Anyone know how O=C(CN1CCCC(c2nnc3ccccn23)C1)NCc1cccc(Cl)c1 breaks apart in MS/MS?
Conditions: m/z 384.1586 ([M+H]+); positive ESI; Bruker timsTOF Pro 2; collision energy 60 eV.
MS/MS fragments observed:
strong (>30%): 146.0721 172.0878
medium (5-30%): 93.0449 96.0809 122.0841 125.0158 215.1295
weak (<5%): 82.0655 94.0656 121.0766 123.0915 132.0561 170.0717 174.1029 186.1028
